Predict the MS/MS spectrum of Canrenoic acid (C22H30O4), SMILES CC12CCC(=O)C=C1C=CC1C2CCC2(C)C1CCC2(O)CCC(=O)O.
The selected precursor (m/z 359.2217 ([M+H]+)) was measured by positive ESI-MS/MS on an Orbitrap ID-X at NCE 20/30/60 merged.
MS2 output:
n|m/e|Int. [%]|label
1|359.2212|100.0|C22H31O4+
2|341.2109|25.8|C22H29O3+
3|323.2006|11.1|C22H27O2+
4|205.1221|31.2|C13H17O2+
5|187.1115|13.9|C13H15O+
6|173.0961|16.9|C12H13O+
7|169.1011|9.3|C13H13+
8|161.0959|11.9|C11H13O+
9|145.1012|28.4|C11H13+
10|143.0855|18.9|C11H11+
11|133.1012|9.0|C10H13+
12|131.0855|14.1|C10H11+
13|119.0855|24.0|C9H11+
14|107.0854|27.4|C8H11+
15|105.0698|30.7|C8H9+
16|97.0647|16.8|C6H9O+
17|93.0697|18.0|C7H9+
18|91.0542|19.2|C7H7+
19|83.0490|14.1|C5H7O+
20|79.0541|16.0|C6H7+
